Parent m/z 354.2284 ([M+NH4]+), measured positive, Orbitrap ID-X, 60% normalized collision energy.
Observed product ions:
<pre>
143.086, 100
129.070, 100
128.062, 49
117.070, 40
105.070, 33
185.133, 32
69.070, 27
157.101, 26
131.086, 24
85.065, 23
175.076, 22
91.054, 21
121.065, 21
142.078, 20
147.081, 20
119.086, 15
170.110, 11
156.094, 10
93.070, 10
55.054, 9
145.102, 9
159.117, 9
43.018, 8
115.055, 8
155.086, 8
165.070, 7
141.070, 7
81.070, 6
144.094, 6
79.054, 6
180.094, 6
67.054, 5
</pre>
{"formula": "C19H28O5", "smiles": "C=C1C(=O)OC2CC(C)=C(C(C)CCCO)C(OC(=O)C(C)C)C12", "name": "6-O-Isobutyrylbritannilactone"}
